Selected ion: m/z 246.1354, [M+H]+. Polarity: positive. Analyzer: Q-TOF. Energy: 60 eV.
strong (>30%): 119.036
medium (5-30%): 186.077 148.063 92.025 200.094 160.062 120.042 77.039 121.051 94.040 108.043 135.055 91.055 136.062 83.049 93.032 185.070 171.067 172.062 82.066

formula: C12H15N5O
smiles: OC1CCC2CCN(c3ncnc4nc[nH]c34)C12
